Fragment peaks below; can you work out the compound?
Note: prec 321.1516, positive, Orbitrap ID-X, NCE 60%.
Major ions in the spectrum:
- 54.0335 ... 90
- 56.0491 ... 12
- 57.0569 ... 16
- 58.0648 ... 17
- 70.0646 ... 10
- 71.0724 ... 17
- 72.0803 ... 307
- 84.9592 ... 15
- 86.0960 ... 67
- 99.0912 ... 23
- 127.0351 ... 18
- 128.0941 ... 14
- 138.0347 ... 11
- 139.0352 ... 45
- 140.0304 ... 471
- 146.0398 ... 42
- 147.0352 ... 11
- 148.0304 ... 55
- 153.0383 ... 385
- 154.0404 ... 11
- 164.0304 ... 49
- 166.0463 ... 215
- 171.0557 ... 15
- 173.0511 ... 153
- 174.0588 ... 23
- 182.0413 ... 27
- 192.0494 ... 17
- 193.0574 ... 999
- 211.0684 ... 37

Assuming [M+H]+, what neutral mass results? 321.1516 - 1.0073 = 320.1443 Da.
Within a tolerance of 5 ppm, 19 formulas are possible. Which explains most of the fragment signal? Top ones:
C10H20N6O6 -0.3 ppm, 93%
C16H18F2N4O -1.7 ppm, 99%
C9H15F3N10 +3.1 ppm, 91%
Assigning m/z 146.0398 as C9H5FN+ works for C16H18F2N4O; the same peak has no subformula in C10H20N6O6.
Fragment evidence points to C16H18F2N4O; deviation -1.7 ppm, 9 rings plus double bonds.
Peak-by-peak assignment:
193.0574 C10H7F2N2+, loss of C6H12N2O
173.0511 C10H6FN2+, loss of C6H13FN2O
86.0960 C5H12N+, loss of C11H7F2N3O
72.0803 C4H10N+, loss of C12H9F2N3O
54.0335 C3H4N+, loss of C13H15F2N3O
Identified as CC1CN(Cc2ccn(-c3c(F)cccc3F)n2)CC(=O)N1C (molecular formula C16H18F2N4O).
